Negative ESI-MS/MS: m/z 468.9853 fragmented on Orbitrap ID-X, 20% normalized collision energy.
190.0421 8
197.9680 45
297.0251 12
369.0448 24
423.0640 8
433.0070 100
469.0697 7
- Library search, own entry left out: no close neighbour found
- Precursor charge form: [M+Cl]-
- Based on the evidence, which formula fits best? C19H15ClN2O4S2
- What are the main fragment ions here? 433.0070 C19H14ClN2O4S2-, 197.9680 C7H4NO2S2-, 190.0421 C11H9ClN-
- Neutral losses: ClH (hydrogen chloride) to 433.0070
- Number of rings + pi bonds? 13
- Can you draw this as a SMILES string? O=S(=O)(c1ccc2ncsc2c1)n1c(CCCC(=O)O)cc2cc(Cl)ccc21
- Identify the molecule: Lanifibranor
